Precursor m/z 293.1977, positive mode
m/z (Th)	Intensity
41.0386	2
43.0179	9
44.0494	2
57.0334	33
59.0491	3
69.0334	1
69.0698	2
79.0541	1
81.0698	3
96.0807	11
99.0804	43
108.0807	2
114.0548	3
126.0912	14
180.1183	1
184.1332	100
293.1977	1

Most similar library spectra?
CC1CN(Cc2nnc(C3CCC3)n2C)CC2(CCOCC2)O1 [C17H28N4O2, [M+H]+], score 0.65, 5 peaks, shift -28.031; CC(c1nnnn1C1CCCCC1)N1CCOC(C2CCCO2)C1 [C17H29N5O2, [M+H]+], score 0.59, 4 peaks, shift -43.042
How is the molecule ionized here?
[M+H]+
MolecularFormula:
C15H24N4O2
Write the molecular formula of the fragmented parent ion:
C15H25N4O2+
Molecular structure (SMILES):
CC(Cn1cc(C2CC2)nn1)NC(=O)C1(C)CCCOC1
Instrument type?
Orbitrap ID-X, MSn scans merged into one pseudo-MS2
Which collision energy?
stepped or merged NCE 15/20/40/60
